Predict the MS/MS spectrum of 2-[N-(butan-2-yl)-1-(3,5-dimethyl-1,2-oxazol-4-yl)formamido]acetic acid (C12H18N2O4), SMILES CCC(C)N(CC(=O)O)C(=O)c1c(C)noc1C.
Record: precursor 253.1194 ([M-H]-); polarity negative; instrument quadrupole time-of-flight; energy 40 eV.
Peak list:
BEGIN PEAKS
82.029 0.26
94.029 0.32
95.037 0.67
96.044 0.89
98.060 0.11
108.081 0.10
109.016 0.21
109.040 0.13
110.024 0.17
123.032 0.30
136.040 1.00
137.035 0.16
138.093 0.09
151.051 0.20
152.061 0.11
152.108 0.47
165.068 0.12
179.082 0.27
195.112 0.25
END PEAKS
Ion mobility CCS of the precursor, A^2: 158.0
